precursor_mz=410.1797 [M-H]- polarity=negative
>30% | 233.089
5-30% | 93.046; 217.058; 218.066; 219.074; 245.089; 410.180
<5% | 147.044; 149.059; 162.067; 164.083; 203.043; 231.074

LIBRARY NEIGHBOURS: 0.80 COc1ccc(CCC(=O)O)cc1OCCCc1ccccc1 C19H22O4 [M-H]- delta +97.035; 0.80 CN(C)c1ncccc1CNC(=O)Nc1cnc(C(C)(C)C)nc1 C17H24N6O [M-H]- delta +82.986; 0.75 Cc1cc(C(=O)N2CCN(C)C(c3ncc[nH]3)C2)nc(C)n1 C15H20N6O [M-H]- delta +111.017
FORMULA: C22H23F2N5O
FRAGMENTS: 245.089 C14H11F2N2-, 233.089 C13H11F2N2-, 219.074 C12H9F2N2-, 218.066 C12H8F2N2-, 217.058 C12H7F2N2-, 162.067 C8H8N3O-, 147.044 C7H5N3O-, 93.046 C5H5N2-
SMILES: CN(C)C(=O)c1cccnc1N1CCC(c2ncc(-c3ccc(F)c(F)c3)[nH]2)CC1
INSTRUMENT: Orbitrap ID-X, MSn scans merged into one pseudo-MS2
COLLISION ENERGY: merged NCE 20/40/45/60
